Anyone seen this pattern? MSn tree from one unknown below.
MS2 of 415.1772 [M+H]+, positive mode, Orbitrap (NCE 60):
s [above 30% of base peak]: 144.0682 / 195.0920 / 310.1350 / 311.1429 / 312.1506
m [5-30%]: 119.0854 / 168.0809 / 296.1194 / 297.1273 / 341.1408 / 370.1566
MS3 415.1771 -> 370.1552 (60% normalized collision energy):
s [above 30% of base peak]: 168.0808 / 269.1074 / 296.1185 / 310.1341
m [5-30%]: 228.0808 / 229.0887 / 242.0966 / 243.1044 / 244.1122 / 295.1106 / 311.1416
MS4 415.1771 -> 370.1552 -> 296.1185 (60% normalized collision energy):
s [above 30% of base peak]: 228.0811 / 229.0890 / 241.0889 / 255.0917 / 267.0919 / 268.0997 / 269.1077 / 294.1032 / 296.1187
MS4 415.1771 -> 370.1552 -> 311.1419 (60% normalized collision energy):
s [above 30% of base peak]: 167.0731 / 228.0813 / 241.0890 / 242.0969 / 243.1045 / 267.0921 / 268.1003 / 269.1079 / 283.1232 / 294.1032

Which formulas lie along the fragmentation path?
C24H23N4O3+ -(CH3NO)-> C23H20N3O2+ -(C3H6O2)-> C20H14N3+
Question: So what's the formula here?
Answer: C24H22N4O3
Question: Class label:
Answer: Azoles / Imidazoles
Question: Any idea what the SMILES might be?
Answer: Cc1cc(C(N)=O)ccc1-n1c(CCC(=O)O)ccc1-c1ccc(-n2ccnc2)cc1
